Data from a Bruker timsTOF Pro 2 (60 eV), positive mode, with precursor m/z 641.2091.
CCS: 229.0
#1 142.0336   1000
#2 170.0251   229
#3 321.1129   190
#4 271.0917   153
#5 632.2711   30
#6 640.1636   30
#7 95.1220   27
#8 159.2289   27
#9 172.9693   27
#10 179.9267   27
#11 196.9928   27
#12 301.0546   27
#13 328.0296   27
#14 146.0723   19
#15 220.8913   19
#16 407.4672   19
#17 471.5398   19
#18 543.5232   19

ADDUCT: [2M+H]+
FORMULA: C13H18F2N2O3S
GROUPS: amide, alcohol, thiazole
SMILES: OC1C(NC(=O)Cn2c(C)c(C)sc2=O)CCCC1(F)F
